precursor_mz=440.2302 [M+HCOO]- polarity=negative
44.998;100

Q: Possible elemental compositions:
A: C22H29N5O2 (-0.3 ppm), C17H30ClN9 (+1.8 ppm), C19H38FNO2S2 (-2.0 ppm), C20H34N3O3P (-4.5 ppm); 19 CHNOPSFCl formulas within 5 ppm
Q: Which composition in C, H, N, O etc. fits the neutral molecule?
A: C22H29N5O2
Q: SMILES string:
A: CCc1cccc(CC(=O)N2CCN(c3cc(N4CCOCC4)ncn3)CC2)c1
Q: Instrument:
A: Orbitrap ID-X
Q: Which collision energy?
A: merged NCE 15/20/60
